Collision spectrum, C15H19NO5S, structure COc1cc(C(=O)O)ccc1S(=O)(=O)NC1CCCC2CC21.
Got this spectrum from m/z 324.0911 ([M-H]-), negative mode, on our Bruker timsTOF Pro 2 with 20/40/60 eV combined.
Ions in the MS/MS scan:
89.0263; 2.0
91.0183; 2.8
139.9938; 2.1
173.0517; 5.4
174.0594; 41.2
265.0776; 32.6
280.1023; 100.0
324.0912; 42.5
